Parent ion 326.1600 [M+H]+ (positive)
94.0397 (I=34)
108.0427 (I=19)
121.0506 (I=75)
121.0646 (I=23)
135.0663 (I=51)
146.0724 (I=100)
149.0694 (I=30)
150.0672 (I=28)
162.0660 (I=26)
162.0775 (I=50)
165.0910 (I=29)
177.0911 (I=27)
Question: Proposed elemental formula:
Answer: C17H19N5O2
Question: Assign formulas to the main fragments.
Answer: 177.0911 C11H13O2+; 165.0910 C10H13O2+; 162.0775 C7H8N5+; 149.0694 C6H7N5+; 135.0663 C6H7N4+; 121.0646 C8H9O+; 121.0506 C5H5N4+
Question: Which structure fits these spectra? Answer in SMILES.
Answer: COc1cc2c(cc1OC)CN(c1nccn3c(C)nnc13)CC2
Question: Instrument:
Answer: Orbitrap ID-X
Question: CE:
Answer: NCE 60
